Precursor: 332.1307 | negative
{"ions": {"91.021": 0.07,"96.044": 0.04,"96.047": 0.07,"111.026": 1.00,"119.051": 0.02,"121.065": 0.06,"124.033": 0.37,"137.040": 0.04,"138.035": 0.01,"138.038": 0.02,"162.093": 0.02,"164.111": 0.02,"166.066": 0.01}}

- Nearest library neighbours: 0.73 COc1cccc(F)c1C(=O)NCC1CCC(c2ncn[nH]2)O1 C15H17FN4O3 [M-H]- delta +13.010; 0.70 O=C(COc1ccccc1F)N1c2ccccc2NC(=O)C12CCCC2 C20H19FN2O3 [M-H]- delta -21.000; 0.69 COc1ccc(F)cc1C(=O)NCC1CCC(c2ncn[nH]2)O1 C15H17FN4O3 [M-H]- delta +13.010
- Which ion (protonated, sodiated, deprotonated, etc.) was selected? [M-H]-
- Candidate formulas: C18H20FNO4 (+1.0 ppm), C11H26ClFN3O3P (-1.4 ppm), C16H17F2N5O (-6.4 ppm); 51 CHNOPSFCl formulas within 10 ppm
- Predicted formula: C18H20FNO4
- Assign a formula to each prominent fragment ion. 124.033 C7H5FO-, 121.065 C8H9O-, 111.026 C6H4FO-
- Annotation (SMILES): O=C(O)C12CCC(C(=O)N3CCOc4cccc(F)c4C3)(CC1)C2
- Known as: 4-(6-fluoro-2,3,4,5-tetrahydro-1,4-benzoxazepine-4-carbonyl)bicyclo[2.2.1]heptane-1-carboxylic acid
- Which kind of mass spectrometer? Bruker timsTOF Pro 2
- Energy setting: 60 eV
- CCS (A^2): 185.9
